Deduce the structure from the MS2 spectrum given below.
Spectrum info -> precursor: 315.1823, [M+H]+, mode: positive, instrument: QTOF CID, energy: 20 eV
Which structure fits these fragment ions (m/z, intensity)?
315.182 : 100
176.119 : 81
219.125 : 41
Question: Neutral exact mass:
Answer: 314.1743
Question: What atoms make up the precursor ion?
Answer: C17H23N4O2+
Question: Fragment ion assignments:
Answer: 219.125 C11H15N4O+, 176.119 C10H14N3+
Question: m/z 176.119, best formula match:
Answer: C10H14N3+
Question: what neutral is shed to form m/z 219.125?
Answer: C6H8O
Question: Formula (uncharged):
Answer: C17H22N4O2
Question: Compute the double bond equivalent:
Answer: 9
Question: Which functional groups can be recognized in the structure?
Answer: amide, pyrrolidine, furan
Question: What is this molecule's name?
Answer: 6-[1-(3,5-dimethylfuran-2-carbonyl)pyrrolidin-2-yl]-N,N-dimethylpyridazin-3-amine
Question: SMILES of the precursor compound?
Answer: Cc1cc(C)c(C(=O)N2CCCC2c2ccc(N(C)C)nn2)o1
